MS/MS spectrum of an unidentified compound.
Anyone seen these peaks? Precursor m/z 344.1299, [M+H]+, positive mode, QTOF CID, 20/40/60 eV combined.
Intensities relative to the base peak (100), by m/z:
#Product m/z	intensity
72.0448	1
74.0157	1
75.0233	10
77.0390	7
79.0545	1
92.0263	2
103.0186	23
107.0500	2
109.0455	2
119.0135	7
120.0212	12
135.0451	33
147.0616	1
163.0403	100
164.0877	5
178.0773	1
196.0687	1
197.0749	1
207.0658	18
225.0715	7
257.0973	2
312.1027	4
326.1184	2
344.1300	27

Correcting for [M+H]+, the parent compound comes out at 344.1299 - 1.0073 = 343.1226 Da.
Got 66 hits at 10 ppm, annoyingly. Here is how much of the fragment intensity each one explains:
C12H18FN7O2S -0.1 ppm, 100%
C19H18FNO4 +1.9 ppm, 100%
C15H17N7OS +3.2 ppm, 97%
C11H17N7O6 -4.1 ppm, 99%
C14H19ClFN5O2 +4.4 ppm, 99%
Tied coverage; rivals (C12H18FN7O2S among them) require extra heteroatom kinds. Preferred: C19H18FNO4, +1.9 ppm, RDBE 11.
The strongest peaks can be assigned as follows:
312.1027 C18H15FNO3+, loss of methanol (CH4O)
225.0715 C15H10FO+, loss of C4H9NO3
207.0658 C11H11O4+, loss of C8H8FN
164.0877 C10H11FN+, loss of C9H8O4
77.0390 C6H5+, loss of C13H14FNO4; phenyl
75.0233 C6H3+, loss of C13H16FNO4
Answer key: methyl 4-[2-(2-fluorophenyl)morpholine-4-carbonyl]benzoate (C19H18FNO4); SMILES COC(=O)c1ccc(C(=O)N2CCOC(c3ccccc3F)C2)cc1
